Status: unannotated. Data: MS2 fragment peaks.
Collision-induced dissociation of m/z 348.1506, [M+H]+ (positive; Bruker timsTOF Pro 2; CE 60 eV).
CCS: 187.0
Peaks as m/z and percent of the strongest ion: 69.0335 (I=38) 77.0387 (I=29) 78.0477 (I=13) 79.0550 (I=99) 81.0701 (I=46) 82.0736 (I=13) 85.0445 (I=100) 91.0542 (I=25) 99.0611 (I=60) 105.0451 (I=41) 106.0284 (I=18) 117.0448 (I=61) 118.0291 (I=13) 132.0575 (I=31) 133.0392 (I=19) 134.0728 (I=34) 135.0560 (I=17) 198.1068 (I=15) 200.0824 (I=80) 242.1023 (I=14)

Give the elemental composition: C18H19F2N3O2
Which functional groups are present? amide, benzene ring
Output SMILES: O=C(CC1CCCC1(F)F)Nc1cccc(-c2noc(C3CC3)n2)c1
